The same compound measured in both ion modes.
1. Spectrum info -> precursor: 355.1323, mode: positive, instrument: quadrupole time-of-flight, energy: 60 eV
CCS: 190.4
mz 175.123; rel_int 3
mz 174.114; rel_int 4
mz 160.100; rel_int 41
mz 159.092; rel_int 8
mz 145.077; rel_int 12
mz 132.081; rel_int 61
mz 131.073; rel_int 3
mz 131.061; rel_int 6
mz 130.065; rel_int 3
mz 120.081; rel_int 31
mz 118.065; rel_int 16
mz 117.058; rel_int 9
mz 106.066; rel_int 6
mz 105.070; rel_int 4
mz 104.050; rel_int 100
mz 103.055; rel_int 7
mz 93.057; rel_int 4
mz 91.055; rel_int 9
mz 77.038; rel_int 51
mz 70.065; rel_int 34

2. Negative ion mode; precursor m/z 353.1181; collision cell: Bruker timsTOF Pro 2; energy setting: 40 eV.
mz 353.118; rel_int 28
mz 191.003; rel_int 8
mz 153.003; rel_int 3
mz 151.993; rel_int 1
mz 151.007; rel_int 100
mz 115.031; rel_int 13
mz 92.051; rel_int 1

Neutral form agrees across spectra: 354.1250 from 355.1323 as [M+H]+, 354.1254 from 353.1181 as [M-H]-.
Neutral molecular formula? C19H19ClN4O. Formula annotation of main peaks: from the [M+H]+ precursor, 160.100 C10H12N2+; 132.081 C9H10N+; 104.050 C7H6N+; 77.038 C6H5+; 70.065 C4H8N+. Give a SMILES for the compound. N#Cc1ccc(NC(=O)CN2CCN(c3ccccc3)CC2)cc1Cl.
